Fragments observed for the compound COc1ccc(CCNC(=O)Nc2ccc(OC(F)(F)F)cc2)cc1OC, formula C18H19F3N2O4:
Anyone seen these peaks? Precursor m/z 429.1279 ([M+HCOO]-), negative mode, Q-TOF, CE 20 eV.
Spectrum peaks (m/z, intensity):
(176.0324;40) C7H5F3NO-,(219.0385;3) C8H6F3N2O2-,(383.1231;100) C18H18F3N2O4-
